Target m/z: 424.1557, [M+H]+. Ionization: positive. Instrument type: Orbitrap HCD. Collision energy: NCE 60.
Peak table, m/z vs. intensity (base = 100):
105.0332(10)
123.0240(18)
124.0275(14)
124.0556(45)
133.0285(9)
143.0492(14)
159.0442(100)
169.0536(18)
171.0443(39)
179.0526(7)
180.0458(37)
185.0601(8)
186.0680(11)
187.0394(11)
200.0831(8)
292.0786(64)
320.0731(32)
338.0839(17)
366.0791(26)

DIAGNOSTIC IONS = 105.0332 = benzoyl
FORMULA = C24H22FNO5
RDBE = 14
SMILES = CCOc1c2c(c(OCC)c3ccccc13)C(=O)N(c1ccc(CC(=O)O)c(F)c1)C2
